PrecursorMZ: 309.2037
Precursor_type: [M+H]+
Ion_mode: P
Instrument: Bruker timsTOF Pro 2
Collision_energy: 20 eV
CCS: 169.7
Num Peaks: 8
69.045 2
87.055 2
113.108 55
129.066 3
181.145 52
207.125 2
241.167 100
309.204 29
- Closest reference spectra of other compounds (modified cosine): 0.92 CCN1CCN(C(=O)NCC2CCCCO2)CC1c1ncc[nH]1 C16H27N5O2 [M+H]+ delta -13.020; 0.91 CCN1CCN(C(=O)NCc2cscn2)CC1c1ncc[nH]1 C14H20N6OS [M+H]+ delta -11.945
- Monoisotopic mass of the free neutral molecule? 308.1961
- Formula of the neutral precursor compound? C14H24N6O2
- Identify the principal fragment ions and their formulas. 241.167 C11H21N4O2+, 181.145 C9H17N4+, 113.108 C6H13N2+
- List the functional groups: amide; tertiary amine; urea; piperazine; imidazole
- SMILES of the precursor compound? C(CNC(C)=O)NC(=O)N1CCN(CC)C(c2ncc[nH]2)C1
